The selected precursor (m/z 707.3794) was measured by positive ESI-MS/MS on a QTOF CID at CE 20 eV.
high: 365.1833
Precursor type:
[2M+Na]+
Assigned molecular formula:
C20H26N2O3
How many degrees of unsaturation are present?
9
